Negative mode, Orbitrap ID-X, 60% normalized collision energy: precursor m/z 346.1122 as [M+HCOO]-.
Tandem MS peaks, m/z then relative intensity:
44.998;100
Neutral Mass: 301.1136
Precursor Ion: C18H20NO4S-
Formula: C17H19NO2S
Rdbe: 9
Groups: amide; alcohol; benzene ring; thiophene
Smiles: O=C(CC1CC1)NCC(O)c1ccc(-c2cccs2)cc1
